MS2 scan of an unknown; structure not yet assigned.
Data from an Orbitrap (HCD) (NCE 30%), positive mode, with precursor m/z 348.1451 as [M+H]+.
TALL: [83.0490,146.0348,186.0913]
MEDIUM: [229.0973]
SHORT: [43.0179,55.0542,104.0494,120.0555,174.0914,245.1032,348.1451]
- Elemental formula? C19H17N5O2
- SMILES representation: Cc1oc(-c2ccccc2)nc1CCNC(=O)c1cnn2ccncc12
